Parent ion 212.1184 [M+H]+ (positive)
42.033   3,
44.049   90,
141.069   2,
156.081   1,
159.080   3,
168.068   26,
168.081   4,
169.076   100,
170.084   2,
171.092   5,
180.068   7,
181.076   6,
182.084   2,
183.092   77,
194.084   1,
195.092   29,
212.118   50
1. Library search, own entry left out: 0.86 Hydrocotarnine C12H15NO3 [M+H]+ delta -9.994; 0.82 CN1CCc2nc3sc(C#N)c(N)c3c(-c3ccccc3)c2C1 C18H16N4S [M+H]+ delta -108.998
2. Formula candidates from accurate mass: C13H13N3 (+0.8 ppm), C5H17N5O2S (+3.9 ppm), C10H14FN3O (-4.6 ppm)
3. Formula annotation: C13H13N3
4. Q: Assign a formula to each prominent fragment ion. 195.092 C13H11N2+; 183.092 C12H11N2+; 169.076 C11H9N2+; 168.068 C11H8N2+; 44.049 C2H6N+
5. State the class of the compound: Organoheterocyclic compounds / Benzazepines
6. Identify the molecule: Varenicline
7. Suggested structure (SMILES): c1cnc2cc3c(cc2n1)C1CNCC3C1
8. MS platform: Orbitrap ID-X
9. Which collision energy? 45% (normalized)
